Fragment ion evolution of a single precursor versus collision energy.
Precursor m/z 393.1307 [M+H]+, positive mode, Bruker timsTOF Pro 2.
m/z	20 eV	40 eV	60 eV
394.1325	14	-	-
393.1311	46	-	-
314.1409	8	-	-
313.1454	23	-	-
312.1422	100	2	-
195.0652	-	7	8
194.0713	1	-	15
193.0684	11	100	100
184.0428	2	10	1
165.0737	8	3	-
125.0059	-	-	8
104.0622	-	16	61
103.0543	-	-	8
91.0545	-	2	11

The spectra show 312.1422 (C19H22NOS+) as the strongest signal at low energy, with 193.0684 (C11H13OS+) taking its place at high energy.
1. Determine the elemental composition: C19H24N2O3S2
2. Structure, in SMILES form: NS(=O)(=O)Cc1ccc(CNC(=O)c2cc3c(s2)CCCCCC3)cc1
